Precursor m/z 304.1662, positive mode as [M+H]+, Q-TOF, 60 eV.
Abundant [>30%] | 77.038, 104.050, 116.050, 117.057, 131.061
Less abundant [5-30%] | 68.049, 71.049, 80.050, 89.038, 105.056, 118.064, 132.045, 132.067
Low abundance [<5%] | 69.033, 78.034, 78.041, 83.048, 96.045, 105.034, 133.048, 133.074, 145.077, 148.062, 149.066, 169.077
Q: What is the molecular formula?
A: C16H21N3O3
Q: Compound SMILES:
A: CCOCc1ccccc1-c1noc(C2OCCC2CN)n1
